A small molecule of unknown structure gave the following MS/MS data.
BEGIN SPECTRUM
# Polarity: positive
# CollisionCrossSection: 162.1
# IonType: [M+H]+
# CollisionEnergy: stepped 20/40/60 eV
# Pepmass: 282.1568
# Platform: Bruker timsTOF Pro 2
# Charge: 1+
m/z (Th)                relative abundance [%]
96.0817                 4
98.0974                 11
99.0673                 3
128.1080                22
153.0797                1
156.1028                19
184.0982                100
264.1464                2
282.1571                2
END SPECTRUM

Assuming [M+H]+, what neutral mass results? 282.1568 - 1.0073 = 281.1495 Da.
The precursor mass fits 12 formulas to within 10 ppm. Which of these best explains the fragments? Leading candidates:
C9H20FN5O4 -1.5 ppm, 100%
C12H19N5O3 +2.6 ppm, 100%
C10H16FN9 -6.2 ppm, 73%
Tied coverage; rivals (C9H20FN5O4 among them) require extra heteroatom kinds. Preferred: C12H19N5O3, +2.6 ppm, RDBE 6.
Fragment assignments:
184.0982 C9H14NO3+, loss of C3H6N4
156.1028 C8H14NO2+, loss of C4H6N4O
128.1080 C7H14NO+, loss of C5H6N4O2
99.0673 C3H7N4+, loss of C9H13NO3
98.0974 C6H12N+, loss of C6H8N4O3
96.0817 C6H10N+, loss of C6H10N4O3
Our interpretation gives 2-(3-methoxy-2-oxoazepan-1-yl)-N-(1-methyl-1H-1,2,4-triazol-5-yl)acetamide (C12H19N5O3): Cn1ncnc1NC(=O)CN1CCCCC(OC)C1=O
Configuration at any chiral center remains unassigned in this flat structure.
